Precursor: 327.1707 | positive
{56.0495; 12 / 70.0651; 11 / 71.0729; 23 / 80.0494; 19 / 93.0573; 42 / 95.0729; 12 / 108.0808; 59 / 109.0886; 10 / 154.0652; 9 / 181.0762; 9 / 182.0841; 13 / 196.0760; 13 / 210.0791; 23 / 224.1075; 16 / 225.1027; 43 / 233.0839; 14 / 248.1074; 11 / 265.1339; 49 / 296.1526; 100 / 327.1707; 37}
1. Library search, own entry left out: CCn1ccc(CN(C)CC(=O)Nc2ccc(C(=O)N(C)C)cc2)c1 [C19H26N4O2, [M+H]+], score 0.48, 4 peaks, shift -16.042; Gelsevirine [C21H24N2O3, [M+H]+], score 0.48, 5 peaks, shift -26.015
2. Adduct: [M+H]+
3. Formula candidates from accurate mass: C19H22N2O3 (+1.2 ppm), C13H28Cl2N4O (-1.8 ppm), C14H23ClN6O (+3.8 ppm), C18H27ClO3 (-4.4 ppm); 19 CHNOPSFCl formulas within 5 ppm
4. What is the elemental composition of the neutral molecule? C19H22N2O3
5. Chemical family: Indoles and derivatives
6. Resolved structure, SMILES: C1OC2CC3C(CC)=NC(CC24C(=O)N(OC)c2ccccc24)C13
7. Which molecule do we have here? Humantenmine
8. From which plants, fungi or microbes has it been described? Gelsemium elegans, Gelsemium sempervirens
9. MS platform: Orbitrap ID-X, MSn scans merged into one pseudo-MS2
10. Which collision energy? stepped or merged NCE 20/30/40/60
